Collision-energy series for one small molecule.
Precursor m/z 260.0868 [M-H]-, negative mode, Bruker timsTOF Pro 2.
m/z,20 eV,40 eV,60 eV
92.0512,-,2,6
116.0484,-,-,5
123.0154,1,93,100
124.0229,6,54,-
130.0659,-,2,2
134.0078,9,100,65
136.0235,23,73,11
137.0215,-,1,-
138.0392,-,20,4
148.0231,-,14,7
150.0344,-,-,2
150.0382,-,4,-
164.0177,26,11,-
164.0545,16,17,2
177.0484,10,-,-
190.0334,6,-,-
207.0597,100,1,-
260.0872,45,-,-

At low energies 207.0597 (C10H11N2OS-) dominates the spectrum; 123.0154 (C6H5NS-) does so at high energies.
MS2 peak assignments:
207.0597 C10H11N2OS-; 177.0484 C9H9N2S-; 164.0545 C9H10NS-; 164.0177 C8H6NOS-; 148.0231 C8H6NS-; 138.0392 C7H8NS-; 136.0235 C7H6NS-; 134.0078 C7H4NS-
So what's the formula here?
C13H15N3OS
Any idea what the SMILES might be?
c12ccccc1SCCN2CC(=O)NCCC#N
Name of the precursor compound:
N-(2-cyanoethyl)-2-(3,4-dihydro-2H-1,4-benzothiazin-4-yl)acetamide
